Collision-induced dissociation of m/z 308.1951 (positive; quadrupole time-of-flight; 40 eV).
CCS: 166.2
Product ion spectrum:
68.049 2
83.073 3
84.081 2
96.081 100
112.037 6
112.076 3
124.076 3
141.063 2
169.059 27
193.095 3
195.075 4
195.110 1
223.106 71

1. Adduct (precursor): [M+H]+
2. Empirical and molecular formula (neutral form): C14H24F3N3O
3. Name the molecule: 2-{[1,3'-bipiperidin]-1'-yl}-N-(2,2,2-trifluoroethyl)acetamide
4. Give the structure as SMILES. O=C(CN1CCCC(N2CCCCC2)C1)NCC(F)(F)F
